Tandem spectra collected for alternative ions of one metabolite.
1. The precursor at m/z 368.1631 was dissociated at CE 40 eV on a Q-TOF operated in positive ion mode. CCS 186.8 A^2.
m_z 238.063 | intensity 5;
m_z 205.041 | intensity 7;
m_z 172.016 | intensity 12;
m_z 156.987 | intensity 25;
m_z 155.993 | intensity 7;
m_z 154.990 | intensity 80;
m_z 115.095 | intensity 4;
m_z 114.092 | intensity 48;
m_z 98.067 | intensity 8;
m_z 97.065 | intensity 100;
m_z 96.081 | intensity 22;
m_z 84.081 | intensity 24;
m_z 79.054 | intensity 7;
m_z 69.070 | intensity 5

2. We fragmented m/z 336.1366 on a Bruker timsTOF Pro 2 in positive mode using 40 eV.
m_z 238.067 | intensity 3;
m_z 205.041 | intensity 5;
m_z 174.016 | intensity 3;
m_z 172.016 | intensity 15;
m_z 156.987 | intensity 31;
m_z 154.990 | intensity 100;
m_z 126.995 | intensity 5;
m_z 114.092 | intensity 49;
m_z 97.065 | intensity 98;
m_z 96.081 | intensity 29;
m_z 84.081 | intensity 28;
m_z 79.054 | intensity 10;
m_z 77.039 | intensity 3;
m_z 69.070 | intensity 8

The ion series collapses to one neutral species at 367.1558 from 368.1631 as [M+H]+; 367.1555 from 336.1366 as [M+H-CH3OH]+.
formula	C19H26ClNO4
fragments	from the [M+H]+ precursor, 154.990 C7H4ClO2+, 114.092 C6H12NO+, 97.065 C6H9O+, 96.081 C6H10N+, 84.081 C5H10N+
smiles	COC1(CNC(=O)c2cc(Cl)ccc2OC2CCCC2)CCOCC1
